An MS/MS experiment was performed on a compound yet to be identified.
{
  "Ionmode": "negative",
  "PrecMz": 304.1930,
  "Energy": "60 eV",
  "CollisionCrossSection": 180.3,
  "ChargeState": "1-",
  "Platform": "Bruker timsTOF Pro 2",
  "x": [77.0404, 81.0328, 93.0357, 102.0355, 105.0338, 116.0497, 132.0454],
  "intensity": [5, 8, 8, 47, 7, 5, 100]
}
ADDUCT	[M-H]-
NEUTRAL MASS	305.1991
PRECURSOR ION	C18H26NO3-
FRAGMENTS	132.0454 C8H6NO-, 116.0497 C8H6N-, 105.0338 C7H5O-, 102.0355 C7H4N-, 93.0357 C6H5O-, 81.0328 C5H5O-, 77.0404 C6H5-
FORMULA	C18H27NO3
RDBE	6
GROUPS	amide, alcohol, benzene ring
SMILES	CC(C)(C)OCc1ccccc1C(=O)NCC1CCCC1O
